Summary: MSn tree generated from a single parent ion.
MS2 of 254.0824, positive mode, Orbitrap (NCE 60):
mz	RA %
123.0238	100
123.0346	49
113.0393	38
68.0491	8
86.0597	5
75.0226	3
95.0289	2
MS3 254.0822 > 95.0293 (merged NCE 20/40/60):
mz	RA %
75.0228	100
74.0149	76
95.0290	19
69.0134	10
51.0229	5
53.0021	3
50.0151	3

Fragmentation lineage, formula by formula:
C12H13FNO4+ -(C6H9NO4)-> C6H4F+
Adduct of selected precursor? [M+H]+. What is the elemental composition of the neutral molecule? C12H12FNO4. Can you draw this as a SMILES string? O=C(O)C1CC(O)CN1C(=O)c1ccc(F)cc1.
